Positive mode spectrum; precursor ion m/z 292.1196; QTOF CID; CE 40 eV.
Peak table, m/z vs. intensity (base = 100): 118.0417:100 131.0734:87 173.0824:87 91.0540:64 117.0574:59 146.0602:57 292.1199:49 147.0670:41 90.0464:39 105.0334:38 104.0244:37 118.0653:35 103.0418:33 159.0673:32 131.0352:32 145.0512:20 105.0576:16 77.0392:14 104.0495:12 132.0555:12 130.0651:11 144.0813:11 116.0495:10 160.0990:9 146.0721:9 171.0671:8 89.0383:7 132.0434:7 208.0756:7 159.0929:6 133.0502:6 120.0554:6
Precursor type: [M+H-NH3]+
neutral_monoisotopic_mass: 308.1386
Proposed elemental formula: C16H16N6O
Assign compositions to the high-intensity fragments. 173.0824 C9H9N4+, 131.0734 C9H9N+, 118.0417 C6H4N3+
Which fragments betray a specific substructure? 105.0334 = benzoyl
In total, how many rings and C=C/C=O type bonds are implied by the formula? 12
Substructure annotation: amide; aniline nitrogen; nitrile; benzene ring; piperazine
Proposed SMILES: N#Cc1nccnc1N1CCN(c2ccc(C(N)=O)cc2)CC1
Name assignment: 4-[4-(3-cyanopyrazin-2-yl)piperazin-1-yl]benzamide
